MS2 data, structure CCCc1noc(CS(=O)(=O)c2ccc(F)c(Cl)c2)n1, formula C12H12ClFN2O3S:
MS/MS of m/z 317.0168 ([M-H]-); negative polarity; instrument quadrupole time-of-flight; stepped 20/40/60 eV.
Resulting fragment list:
mz: [128.0135, 128.9912, 148.0199, 183.9975, 192.9535, 231.9643, 232.9483, 317.0176]
int: [2, 26, 3, 5, 57, 3, 4, 100]
label: [null, "C6H3ClF-", null, null, "C6H3ClFO2S-", null, null, "C12H11ClFN2O3S-"]
